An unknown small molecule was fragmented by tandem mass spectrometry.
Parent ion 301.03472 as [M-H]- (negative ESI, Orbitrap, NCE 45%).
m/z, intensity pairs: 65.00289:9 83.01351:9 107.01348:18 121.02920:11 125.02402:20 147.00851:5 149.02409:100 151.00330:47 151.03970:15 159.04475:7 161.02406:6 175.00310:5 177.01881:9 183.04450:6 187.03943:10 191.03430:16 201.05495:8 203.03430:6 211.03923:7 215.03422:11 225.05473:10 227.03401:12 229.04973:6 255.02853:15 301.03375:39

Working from [M-H]-: M = 301.03472 + 1.0073 = 302.0420 Da.
Q: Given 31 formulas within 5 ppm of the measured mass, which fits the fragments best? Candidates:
C10H11ClN4O5 +0.7 ppm, 98%
C8H13ClF2N4O2S +1.4 ppm, 97%
C13H12F2O4S -1.5 ppm, 100%
C7H13F2N4O3PS +2.0 ppm, 98%
C15H10O7 -2.2 ppm, 100%
Tie-break: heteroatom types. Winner C15H10O7 (-2.2 ppm, RDBE 11); runner-up C13H12F2O4S needs more element kinds.
Diagnostic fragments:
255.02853 C14H7O5-, loss of CH2O2
227.03401 C13H7O4-, loss of C2H2O3
225.05473 C14H9O3-, loss of CO4
151.03970 C8H7O3-, loss of C7H2O4
151.00330 C7H3O4-, loss of C8H6O3
149.02409 C8H5O3-, loss of C7H4O4
125.02402 C6H5O3-, loss of C9H4O4
121.02920 C7H5O2-, loss of C8H4O5
107.01348 C6H3O2-, loss of C9H6O5
Confirmed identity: Bracteatin, C15H10O7, O=C1C(=Cc2cc(O)c(O)c(O)c2)Oc2cc(O)cc(O)c21
